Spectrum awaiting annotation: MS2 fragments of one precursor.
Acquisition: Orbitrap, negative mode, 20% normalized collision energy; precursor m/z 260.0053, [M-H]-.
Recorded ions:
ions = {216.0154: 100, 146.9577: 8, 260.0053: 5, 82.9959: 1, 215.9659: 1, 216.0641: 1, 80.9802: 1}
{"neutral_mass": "261.0129", "precursor_ion": "C9H10NO4S2-", "formula": "C9H11NO4S2", "rdbe": "5", "groups": "carboxylic acid, sulfonamide, pyrrolidine, thiophene", "smiles": "O=C(O)c1cc(S(=O)(=O)N2CCCC2)cs1"}
